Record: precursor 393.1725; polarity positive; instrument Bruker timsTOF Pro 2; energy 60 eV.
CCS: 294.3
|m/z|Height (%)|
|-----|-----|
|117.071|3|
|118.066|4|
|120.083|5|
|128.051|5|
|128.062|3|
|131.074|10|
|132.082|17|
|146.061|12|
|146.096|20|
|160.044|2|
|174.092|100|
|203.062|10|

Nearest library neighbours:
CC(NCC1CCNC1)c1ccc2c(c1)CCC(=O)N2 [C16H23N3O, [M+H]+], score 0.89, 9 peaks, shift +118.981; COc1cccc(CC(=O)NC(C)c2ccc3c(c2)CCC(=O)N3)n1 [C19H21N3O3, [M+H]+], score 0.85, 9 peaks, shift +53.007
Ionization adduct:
[M+H]+
Calc. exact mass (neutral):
392.1649
Chemical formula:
C22H21FN4O2
Exam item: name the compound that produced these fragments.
1-(4-fluoro-2-methylphenyl)-N-[1-(2-oxo-1,2,3,4-tetrahydroquinolin-6-yl)ethyl]-1H-pyrazole-3-carboxamide
Structure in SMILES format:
Cc1cc(F)ccc1-n1ccc(C(=O)NC(C)c2ccc3c(c2)CCC(=O)N3)n1
